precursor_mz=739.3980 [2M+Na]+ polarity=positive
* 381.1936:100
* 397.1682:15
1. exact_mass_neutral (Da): 358.2039
2. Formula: C16H30N4O3S
3. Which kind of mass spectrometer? Bruker timsTOF Pro 2
4. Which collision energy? 40 eV
5. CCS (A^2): 272.0
